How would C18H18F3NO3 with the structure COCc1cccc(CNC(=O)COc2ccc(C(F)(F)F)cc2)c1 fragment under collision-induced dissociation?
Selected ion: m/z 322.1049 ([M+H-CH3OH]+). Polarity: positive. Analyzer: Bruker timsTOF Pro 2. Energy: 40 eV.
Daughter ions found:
(91.0546, 100) (C7H7+) | (120.0811, 47) (C8H10N+) | (165.0702, 25) | (175.0371, 22) (C8H6F3O+) | (180.0936, 28) | (208.0886, 45) | (229.0829, 18) | (234.0657, 22) | (241.0820, 19) | (262.0601, 23) | (265.0831, 25) | (277.0830, 30)
Ion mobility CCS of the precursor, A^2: 169.4
